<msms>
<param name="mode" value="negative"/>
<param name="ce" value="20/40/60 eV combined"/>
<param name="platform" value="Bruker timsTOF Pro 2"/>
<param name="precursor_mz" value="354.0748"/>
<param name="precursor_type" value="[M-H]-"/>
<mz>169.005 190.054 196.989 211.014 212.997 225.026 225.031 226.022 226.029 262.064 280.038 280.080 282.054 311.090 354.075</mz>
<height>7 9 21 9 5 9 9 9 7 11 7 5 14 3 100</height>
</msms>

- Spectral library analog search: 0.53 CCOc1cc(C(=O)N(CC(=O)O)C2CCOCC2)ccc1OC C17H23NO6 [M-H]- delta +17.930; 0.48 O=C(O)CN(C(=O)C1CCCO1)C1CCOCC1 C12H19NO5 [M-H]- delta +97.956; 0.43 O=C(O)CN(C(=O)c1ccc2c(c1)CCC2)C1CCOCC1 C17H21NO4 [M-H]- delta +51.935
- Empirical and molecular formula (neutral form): C16H18ClNO6
- What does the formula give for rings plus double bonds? 8
- Structure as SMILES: O=C(O)CN(C(=O)c1cc(Cl)c2c(c1)OCCO2)C1CCOCC1
